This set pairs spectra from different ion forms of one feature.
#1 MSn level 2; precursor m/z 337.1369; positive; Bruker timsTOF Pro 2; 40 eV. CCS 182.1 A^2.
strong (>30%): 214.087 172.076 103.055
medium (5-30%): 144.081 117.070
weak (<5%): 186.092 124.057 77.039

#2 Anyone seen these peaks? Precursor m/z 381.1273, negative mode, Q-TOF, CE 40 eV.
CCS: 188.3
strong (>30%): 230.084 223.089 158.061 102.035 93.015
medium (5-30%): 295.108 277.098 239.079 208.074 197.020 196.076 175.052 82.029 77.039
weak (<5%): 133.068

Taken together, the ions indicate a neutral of 336.1296 from 337.1369 as [M+H]+, 336.1291 from 381.1273 as [M+HCOO]-.
FORMULA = C17H18F2N2O3
FRAGMENTS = from the [M+H]+ precursor, 172.076 C11H10NO+, 144.081 C10H10N+, 124.057 C4H8F2NO+
SMILES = Cc1nc(CCC(=O)N2CC(O)(C(F)F)C2)oc1-c1ccccc1
